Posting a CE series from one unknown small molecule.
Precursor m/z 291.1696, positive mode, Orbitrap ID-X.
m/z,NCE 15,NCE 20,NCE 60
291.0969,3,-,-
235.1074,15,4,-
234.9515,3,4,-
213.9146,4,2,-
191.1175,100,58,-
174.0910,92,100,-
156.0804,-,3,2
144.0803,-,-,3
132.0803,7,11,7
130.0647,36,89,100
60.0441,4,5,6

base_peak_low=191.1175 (C11H15N2O+); base_peak_high=130.0647 (C9H8N+)
- Anyone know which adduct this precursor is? [M+H]+
- What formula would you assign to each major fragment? 235.1074 C12H15N2O3+; 191.1175 C11H15N2O+; 174.0910 C11H12NO+; 132.0803 C9H10N+; 130.0647 C9H8N+
- Formula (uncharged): C16H22N2O3
- Elucidated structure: OCC(Cc1c[nH]c2ccccc12)NC(=O)OC(C)(C)C
- So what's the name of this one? Boc-d-tryptophanol
